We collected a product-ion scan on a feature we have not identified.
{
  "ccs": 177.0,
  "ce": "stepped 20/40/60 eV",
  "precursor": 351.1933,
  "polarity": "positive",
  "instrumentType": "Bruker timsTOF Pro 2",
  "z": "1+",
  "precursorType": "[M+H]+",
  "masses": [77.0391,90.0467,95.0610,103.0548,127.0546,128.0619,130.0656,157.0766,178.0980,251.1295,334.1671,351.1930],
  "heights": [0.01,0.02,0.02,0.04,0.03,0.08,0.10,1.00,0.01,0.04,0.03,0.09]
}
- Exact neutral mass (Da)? 350.1855
- Give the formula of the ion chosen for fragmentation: C19H23N6O+
- Base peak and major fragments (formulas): 251.1295 C15H15N4+, 157.0766 C10H9N2+, 130.0656 C9H8N+, 128.0619 C10H8+, 127.0546 C10H7+, 103.0548 C8H7+
- Fragment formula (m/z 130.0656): C9H8N+
- Anyone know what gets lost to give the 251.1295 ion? C4H8N2O
- Assigned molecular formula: C19H22N6O
- What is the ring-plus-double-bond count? 12
- Substructures: lactam, secondary amine, benzene ring, pyrazole
- Which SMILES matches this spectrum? Cn1nccc1C1NC(=O)CCC1NCc1ccc(-n2cccn2)cc1
